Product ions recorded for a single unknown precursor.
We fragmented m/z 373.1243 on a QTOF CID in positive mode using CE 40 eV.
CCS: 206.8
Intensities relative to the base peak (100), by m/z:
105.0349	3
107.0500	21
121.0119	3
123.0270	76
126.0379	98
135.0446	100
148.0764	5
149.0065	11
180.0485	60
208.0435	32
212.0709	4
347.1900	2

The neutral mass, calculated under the [M+H]+ assumption, is 373.1243 - 1.0073 = 372.1170 Da.
Taking C19H20N2O4S from the 126 candidates at 10 ppm (+7.1 ppm error, RDBE 11).
Consistent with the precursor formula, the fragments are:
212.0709 C13H10NO2+, loss of C6H11NO2S
208.0435 C10H10NO2S+, loss of C9H11NO2
180.0485 C9H10NOS+, loss of C10H11NO3
149.0065 C8H5OS+, loss of C11H16N2O3
148.0764 C9H10NO+, loss of C10H11NO3S
135.0446 C8H7O2+, loss of C11H14N2O2S
126.0379 C6H8NS+, loss of C13H13NO4
123.0270 C7H7S+, loss of C12H14N2O4
107.0500 C7H7O+, loss of C12H14N2O3S
It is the C19H20N2O4S compound drawn as CN(Cc1ccc(C(=O)O)cc1)C(=O)C1CC(=O)N(C)C1c1cccs1.
Mirror-image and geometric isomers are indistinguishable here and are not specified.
